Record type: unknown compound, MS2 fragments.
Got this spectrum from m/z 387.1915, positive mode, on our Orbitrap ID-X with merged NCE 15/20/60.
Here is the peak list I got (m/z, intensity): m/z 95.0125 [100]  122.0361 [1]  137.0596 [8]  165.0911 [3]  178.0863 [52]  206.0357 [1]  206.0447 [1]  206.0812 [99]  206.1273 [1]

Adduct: [M+H]+
Formula: C21H26N2O5
Smiles: CCOc1ccc(CNC(=O)C2CCCCN2C(=O)c2ccco2)cc1OC
